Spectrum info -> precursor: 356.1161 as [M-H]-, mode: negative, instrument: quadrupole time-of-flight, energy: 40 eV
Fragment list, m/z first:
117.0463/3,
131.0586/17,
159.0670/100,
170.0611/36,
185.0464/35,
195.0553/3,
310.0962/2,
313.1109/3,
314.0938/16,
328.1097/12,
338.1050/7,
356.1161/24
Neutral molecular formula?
C20H15N5O2
Ion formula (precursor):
C20H14N5O2-
Top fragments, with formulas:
338.1050 C20H12N5O-, 185.0464 C9H5N4O-, 170.0611 C11H8NO-, 159.0670 C8H7N4-
Rings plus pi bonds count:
16
Notes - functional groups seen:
amide; benzene ring; pyridine
Candidate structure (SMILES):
O=C(Nc1ccc(-c2nnc[nH]2)cc1)c1ccc(-c2ccccc2)[nH]c1=O
Name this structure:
2-oxo-6-phenyl-N-[4-(4H-1,2,4-triazol-3-yl)phenyl]-1,2-dihydropyridine-3-carboxamide
